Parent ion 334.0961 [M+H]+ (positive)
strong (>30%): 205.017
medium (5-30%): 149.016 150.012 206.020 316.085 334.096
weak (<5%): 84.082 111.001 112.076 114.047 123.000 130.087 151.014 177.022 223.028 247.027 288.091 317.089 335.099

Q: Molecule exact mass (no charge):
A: 333.0880
Q: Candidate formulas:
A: C16H16ClN3O3 (+2.4 ppm), C9H10F3N9O2 (-6.4 ppm), C13H20ClN3O3S (-7.7 ppm), C14H15ClF3N3O (+9.8 ppm); 76 CHNOPSFCl formulas within 10 ppm
Q: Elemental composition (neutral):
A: C16H16ClN3O3
Q: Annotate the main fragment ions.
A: 316.085 C16H15ClN3O2+; 205.017 C10H6ClN2O+
Q: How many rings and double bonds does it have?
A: 10
Q: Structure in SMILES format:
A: O=C(O)C1CCCN(C(=O)c2cc(-c3ccccc3Cl)[nH]n2)C1
Q: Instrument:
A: Bruker timsTOF Pro 2
Q: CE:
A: 20/40/60 eV combined
Q: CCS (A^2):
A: 176.5
